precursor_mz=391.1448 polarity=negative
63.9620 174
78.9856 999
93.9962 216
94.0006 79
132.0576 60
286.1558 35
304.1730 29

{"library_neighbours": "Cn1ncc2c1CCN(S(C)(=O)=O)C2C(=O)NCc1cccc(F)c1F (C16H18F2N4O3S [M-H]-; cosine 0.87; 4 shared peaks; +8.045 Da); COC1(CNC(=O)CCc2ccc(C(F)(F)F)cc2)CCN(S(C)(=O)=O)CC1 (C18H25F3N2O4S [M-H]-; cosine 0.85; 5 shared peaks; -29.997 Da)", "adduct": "[M-H]-", "formula": "C18H24N4O4S", "fragments": "286.1558 C16H20N3O2-, 132.0576 C7H6N3-, 93.9962 CH4NO2S-, 78.9856 CH3O2S-, 63.9620 O2S-", "groups": "amide, methoxy, sulfonamide, benzene ring, pyrazole", "smiles": "COc1ccc(C)cc1CNC(=O)C1c2cnn(C)c2CCN1S(C)(=O)=O", "instrument": "Bruker timsTOF Pro 2", "collision_energy": "40 eV", "ccs": "197.2"}
